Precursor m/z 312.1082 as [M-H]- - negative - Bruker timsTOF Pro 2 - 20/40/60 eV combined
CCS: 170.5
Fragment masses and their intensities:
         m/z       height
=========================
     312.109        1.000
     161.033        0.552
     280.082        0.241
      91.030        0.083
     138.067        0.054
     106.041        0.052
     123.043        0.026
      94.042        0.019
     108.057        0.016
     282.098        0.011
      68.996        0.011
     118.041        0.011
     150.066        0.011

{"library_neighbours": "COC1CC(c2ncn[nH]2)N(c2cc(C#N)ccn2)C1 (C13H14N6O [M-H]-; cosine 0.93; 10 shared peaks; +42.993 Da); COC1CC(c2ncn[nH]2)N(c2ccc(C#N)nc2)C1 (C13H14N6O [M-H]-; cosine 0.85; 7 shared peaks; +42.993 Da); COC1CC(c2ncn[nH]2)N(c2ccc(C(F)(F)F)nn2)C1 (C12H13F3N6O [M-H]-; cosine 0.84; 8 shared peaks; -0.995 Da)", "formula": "C13H14F3N5O", "fragments": "280.082 C12H9F3N5-, 161.033 C6H4F3N2-, 138.067 C6H8N3O-, 106.041 C5H4N3-, 91.030 C5H3N2-", "groups": "methoxy, pyridine, pyrrolidine, trifluoromethyl", "name": "2-[(2S,4R)-4-methoxy-2-(1H-1,2,4-triazol-5-yl)pyrrolidin-1-yl]-6-(trifluoromethyl)pyridine", "smiles": "[nH]1ncnc1C1CC(OC)CN1c1cccc(C(F)(F)F)n1"}
